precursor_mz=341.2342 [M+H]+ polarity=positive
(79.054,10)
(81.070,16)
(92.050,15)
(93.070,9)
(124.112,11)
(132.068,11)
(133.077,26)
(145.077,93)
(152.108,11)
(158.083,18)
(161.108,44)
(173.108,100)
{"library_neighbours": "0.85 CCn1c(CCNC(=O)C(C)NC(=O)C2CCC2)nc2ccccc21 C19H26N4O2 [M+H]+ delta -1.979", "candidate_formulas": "C17H29FN4O2 (-1.6 ppm), C20H28N4O (+1.8 ppm), C20H36S2 (+3.2 ppm); 21 CHNOPSFCl formulas within 10 ppm", "formula": "C20H28N4O", "fragments": "173.108 C11H13N2+; 161.108 C10H13N2+; 158.083 C10H10N2+; 145.077 C9H9N2+; 133.077 C8H9N2+", "smiles": "CCn1c(CCNC(=O)CC2CC3CCC(C2)N3)nc2ccccc21", "instrument": "Bruker timsTOF Pro 2", "collision_energy": "60 eV", "ccs": "180.8"}
